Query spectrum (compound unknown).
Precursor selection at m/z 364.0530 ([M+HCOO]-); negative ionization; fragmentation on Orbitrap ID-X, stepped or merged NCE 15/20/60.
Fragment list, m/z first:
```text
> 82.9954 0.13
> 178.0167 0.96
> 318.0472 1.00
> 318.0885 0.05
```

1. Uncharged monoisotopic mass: 319.0546
2. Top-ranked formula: C15H14ClN3OS
3. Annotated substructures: alcohol; benzene ring; thiophene; pyrimidine; aryl chloride
4. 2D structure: OC(CCNc1ncnc2ccc(Cl)cc12)c1ccsc1
